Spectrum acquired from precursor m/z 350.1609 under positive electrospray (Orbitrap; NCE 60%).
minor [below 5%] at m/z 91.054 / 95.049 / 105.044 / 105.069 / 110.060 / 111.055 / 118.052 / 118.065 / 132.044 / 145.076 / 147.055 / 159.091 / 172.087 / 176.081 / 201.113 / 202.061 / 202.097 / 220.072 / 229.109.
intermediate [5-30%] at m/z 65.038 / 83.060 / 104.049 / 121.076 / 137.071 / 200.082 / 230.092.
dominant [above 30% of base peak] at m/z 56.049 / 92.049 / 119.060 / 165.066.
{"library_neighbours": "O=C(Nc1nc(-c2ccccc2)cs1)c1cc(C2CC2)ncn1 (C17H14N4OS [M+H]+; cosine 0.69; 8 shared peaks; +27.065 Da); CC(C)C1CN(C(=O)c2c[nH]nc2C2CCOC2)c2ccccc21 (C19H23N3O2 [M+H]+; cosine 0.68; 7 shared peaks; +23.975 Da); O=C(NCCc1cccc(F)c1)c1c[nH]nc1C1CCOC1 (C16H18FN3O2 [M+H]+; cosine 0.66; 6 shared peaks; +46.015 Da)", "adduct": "[M+H]+", "candidate_formulas": "C19H19N5O2 (-0.7 ppm), C14H19F4N5O (+3.0 ppm), C14H22F3N5S (-3.4 ppm), C13H25Cl2N7 (-3.5 ppm), C16H25F2NO3S (+3.7 ppm); 26 CHNOPSFCl formulas within 5 ppm", "formula": "C19H19N5O2", "smiles": "Cc1c(NC(=O)c2cc3c(nn2)CCC3)c(=O)n(-c2ccccc2)n1C"}
